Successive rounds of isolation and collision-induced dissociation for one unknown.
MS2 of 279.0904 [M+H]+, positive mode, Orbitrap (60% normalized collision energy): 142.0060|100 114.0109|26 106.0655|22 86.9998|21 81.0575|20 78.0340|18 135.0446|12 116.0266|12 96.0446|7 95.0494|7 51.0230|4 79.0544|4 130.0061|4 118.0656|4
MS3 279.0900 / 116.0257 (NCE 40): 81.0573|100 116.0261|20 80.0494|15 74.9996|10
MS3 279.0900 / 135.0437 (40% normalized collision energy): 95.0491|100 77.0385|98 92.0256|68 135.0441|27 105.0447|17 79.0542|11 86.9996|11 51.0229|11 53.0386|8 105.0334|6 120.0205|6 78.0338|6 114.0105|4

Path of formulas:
C14H16ClN2O2+, minus C9H9NO2 gives C5H7ClN+
{"formula": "C14H15ClN2O2", "smiles": "Cn1cc(Cl)cc1C(=O)Nc1ccc(CCO)cc1"}
